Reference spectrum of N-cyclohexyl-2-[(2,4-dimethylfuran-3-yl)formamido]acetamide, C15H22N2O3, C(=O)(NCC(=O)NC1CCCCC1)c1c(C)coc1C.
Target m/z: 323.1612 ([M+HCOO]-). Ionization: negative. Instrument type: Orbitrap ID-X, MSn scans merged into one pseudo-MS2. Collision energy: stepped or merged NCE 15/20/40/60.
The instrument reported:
# > 30 %
44.9978; 277.1554 [C15H21N2O3-]
# 5–30 %
41.9984 [CNO-]; 95.0503 [C6H7O-]; 152.0717 [C8H10NO2-]; 153.1034 [C8H13N2O-]; 181.0982 [C9H13N2O2-]
# ≤ 5 %
94.0299 [C5H4NO-]; 122.0249 [C6H4NO2-]; 137.0484 [C7H7NO2-]; 178.0510 [C9H8NO3-]; 262.1322 [C14H18N2O3-]
